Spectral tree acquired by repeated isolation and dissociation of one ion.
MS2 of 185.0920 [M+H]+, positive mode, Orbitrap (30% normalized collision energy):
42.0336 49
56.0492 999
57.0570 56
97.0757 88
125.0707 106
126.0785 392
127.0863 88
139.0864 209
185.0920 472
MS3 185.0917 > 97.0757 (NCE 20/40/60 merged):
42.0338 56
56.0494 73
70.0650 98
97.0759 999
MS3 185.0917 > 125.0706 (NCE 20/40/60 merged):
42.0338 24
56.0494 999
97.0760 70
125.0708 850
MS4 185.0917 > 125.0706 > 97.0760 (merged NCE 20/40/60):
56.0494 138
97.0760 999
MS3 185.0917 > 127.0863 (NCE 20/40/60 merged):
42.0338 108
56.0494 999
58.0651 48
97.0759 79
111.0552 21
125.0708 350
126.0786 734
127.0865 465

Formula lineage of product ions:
C8H13N2O3+ -(C3H4O3)-> C5H9N2+
C8H13N2O3+ -(C2H4O2)-> C6H9N2O+ -(CO)-> C5H9N2+
C8H13N2O3+ -(C2H2O2)-> C6H11N2O+
1. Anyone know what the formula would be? C8H12N2O3
2. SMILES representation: c1(OCC(=O)O)c(C)nn(C)c1C
